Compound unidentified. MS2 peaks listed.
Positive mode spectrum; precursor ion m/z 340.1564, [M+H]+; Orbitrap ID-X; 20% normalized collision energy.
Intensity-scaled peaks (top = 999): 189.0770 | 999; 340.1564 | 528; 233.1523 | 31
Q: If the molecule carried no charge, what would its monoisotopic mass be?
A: 339.1495
Q: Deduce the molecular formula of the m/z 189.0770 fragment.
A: C9H9N4O+
Q: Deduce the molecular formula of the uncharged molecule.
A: C18H18FN5O
Q: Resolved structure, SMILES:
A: Cn1cc(-c2nn(C)cc2C(=O)Nc2ccc(F)c(C3CC3)c2)cn1
